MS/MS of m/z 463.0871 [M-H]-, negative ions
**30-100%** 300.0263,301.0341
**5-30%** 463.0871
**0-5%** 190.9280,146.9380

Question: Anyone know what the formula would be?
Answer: C21H20O12
Question: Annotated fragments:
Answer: 301.0341 C15H9O7-; 300.0263 C15H8O7-
Question: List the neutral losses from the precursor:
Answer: C6H10O5 (an anhydrohexose) to 301.0341
Question: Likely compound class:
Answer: Flavonoid glycosides
Question: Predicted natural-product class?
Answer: Shikimates and Phenylpropanoids > Flavonoids > Flavonols
Question: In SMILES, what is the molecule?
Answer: O=c1c(OC2OC(CO)C(O)C(O)C2O)c(-c2ccc(O)c(O)c2)oc2cc(O)cc(O)c12
Question: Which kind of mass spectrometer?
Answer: Orbitrap ID-X
Question: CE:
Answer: NCE 30%
